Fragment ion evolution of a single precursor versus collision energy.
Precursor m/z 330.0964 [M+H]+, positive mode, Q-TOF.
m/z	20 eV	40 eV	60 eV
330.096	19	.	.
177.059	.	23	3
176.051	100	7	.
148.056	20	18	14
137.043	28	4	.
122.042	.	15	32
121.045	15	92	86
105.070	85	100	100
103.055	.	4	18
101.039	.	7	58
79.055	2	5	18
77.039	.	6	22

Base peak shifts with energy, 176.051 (C10H7FNO+) first, then 105.070 (C8H9+) at the top of the ramp.
- Note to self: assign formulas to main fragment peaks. 177.059 C10H8FNO+, 176.051 C10H7FNO+, 148.056 C9H7FN+, 105.070 C8H9+, 103.055 C8H7+, 79.055 C6H7+
- Empirical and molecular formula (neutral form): C18H16FNO2S
- Inferred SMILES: Cc1cccc(CS(=O)Cc2coc(-c3ccc(F)cc3)n2)c1
